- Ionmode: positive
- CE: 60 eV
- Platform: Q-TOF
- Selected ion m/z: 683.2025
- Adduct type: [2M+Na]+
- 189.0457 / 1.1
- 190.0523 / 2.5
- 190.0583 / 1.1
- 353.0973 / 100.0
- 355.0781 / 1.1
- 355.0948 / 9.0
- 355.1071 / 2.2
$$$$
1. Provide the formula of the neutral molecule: C14H22N2O3S2
2. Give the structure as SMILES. O=S(=O)(CC1CCOCC1)N1CCCCC1c1nccs1
3. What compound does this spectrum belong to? 1-[(oxan-4-yl)methanesulfonyl]-2-(1,3-thiazol-2-yl)piperidine
